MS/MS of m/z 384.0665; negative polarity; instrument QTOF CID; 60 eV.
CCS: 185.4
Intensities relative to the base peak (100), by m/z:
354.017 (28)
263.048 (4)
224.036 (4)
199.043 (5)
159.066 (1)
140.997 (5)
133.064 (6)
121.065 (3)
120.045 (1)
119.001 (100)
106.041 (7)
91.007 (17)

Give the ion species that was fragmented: [M-H]-
Annotate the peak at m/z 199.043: C9H11O3S-
Determine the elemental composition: C17H20ClNO5S
Any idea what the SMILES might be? CCc1ccc(OC)c(S(=O)(=O)Nc2cc(OC)c(Cl)cc2OC)c1
